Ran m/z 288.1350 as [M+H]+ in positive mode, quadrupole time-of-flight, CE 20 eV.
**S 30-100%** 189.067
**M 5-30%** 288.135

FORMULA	C15H17N3O3
GROUPS	ester, amide, benzene ring, imidazole
SMILES	CC(=O)NCC(C)OC(=O)c1ccc(-n2ccnc2)cc1
